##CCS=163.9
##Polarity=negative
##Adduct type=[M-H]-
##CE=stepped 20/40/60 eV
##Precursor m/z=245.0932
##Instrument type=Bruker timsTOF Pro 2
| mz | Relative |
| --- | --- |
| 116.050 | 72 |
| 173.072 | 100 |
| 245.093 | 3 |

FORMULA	C13H14N2O3
PRECURSOR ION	C13H13N2O3-
FRAGMENTS	173.072 C10H9N2O-; 116.050 C8H6N-
SMILES	CN(CCC(=O)O)C(=O)c1ccc(CC#N)cc1
